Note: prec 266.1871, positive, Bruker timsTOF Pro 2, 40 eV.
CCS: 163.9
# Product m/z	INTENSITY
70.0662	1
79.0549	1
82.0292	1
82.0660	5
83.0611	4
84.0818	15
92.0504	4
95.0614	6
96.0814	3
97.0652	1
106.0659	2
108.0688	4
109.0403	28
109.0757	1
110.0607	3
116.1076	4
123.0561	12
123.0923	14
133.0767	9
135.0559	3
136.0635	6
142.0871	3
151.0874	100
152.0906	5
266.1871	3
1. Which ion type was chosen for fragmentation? [M+H]+
2. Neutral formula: C14H23N3O2
3. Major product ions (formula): 151.0874 C8H11N2O+, 133.0767 C8H9N2+, 123.0923 C7H11N2+, 109.0403 C5H5N2O+, 84.0818 C5H10N+
4. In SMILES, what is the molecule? O(C)C1CCCN(C(=O)c2c(C)n[nH]c2C(C)C)C1
